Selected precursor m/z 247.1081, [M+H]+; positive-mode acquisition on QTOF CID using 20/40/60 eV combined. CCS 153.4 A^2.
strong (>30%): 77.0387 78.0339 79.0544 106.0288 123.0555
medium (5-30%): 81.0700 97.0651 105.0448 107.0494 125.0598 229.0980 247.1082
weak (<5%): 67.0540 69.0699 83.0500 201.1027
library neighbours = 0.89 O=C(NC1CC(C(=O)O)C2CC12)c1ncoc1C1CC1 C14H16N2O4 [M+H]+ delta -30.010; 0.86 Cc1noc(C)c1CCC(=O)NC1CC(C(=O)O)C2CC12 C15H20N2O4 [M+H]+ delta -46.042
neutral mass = 246.1004
formula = C13H14N2O3
groups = carboxylic acid; amide; pyridine
smiles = O=C(NC1CC(C(=O)O)C2CC12)c1ccccn1
